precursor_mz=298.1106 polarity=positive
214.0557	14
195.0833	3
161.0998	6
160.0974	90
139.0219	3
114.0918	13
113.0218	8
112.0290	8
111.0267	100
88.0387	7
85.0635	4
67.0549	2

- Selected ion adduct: [M+H]+
- Write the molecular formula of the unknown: C14H19NO4S
- Write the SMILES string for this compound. CC(C(=O)N(CC(=O)O)C1CCOCC1)c1cccs1
- MS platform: Bruker timsTOF Pro 2
- CE: 20 eV
- Collision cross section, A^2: 163.6
